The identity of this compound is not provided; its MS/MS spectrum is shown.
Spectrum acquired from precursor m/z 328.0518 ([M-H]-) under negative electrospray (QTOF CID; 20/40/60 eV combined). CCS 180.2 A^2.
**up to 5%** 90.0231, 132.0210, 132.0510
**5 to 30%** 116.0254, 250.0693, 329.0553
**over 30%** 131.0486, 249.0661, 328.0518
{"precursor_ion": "C14H10N5O3S-", "formula": "C14H11N5O3S", "rdbe": "12", "smiles": "CS(=O)(=O)Nc1ccc(-c2noc(-c3cc(C#N)c[nH]3)n2)cc1"}
